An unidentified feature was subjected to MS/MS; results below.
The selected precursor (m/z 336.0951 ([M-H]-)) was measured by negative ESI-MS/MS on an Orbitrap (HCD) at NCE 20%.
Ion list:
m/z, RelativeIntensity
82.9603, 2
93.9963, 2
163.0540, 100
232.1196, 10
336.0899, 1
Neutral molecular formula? C11H17F2N5O3S. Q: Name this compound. N-[5-(difluoromethyl)-1-methyl-1H-pyrazol-4-yl]-3-(methylsulfamoyl)pyrrolidine-1-carboxamide. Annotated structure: CNS(=O)(=O)C1CCN(C(=O)Nc2cnn(C)c2C(F)F)C1.
